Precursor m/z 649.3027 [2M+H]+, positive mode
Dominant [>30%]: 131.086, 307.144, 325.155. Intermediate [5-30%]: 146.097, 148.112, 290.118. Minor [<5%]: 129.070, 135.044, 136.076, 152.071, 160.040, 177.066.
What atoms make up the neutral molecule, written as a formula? C19H20N2O3
Inferred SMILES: O=C(NCc1cccc(C(=O)O)c1)NCC1CCc2ccccc21
Molecule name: 3-[({[(2,3-dihydro-1H-inden-1-yl)methyl]carbamoyl}amino)methyl]benzoic acid
MS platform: Bruker timsTOF Pro 2
Collision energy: 40 eV
Collision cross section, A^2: 243.9
